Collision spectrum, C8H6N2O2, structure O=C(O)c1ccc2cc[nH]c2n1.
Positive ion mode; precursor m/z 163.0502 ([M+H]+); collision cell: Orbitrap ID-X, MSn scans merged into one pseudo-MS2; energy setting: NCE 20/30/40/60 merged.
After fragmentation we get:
163.0502 / 386 (C8H7N2O2+); 145.0396 / 29 (C8H5N2O+); 135.0552 / 999 (C7H7N2O+); 117.0446 / 346 (C7H5N2+); 90.0338 / 196; 80.0494 / 42; 65.0385 / 21; 64.0181 / 53; 63.0228 / 234
